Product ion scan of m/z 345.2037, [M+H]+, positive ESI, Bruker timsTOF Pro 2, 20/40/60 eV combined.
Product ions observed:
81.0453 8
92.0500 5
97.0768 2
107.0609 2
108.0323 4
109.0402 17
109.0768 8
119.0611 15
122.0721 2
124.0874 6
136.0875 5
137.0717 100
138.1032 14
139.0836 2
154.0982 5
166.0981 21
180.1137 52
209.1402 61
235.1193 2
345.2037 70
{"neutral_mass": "344.1961", "fragments": "209.1402 C10H17N4O+, 180.1137 C9H14N3O+, 166.0981 C8H12N3O+, 138.1032 C7H12N3+, 137.0717 C7H9N2O+, 119.0611 C7H7N2+, 109.0768 C6H9N2+, 109.0402 C5H5N2O+", "formula": "C17H24N6O2", "groups": "amide, aniline nitrogen, morpholine, pyrazole, pyrimidine", "smiles": "CCCc1[nH]ncc1C(=O)N1CCOC(c2ccnc(N(C)C)n2)C1"}
